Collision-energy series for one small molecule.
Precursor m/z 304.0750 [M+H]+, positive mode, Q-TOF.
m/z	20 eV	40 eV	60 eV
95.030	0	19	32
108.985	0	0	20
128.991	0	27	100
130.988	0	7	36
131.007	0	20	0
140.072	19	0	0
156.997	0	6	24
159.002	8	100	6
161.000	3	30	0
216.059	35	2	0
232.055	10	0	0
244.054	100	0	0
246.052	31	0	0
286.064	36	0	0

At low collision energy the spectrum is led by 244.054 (C11H12ClFNO2+); at high energy, 128.991 (C6H3ClF+) takes over.
What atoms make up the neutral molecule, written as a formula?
C13H15ClFNO4
Please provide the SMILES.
CCN(CCC(=O)O)C(=O)COc1ccc(F)c(Cl)c1
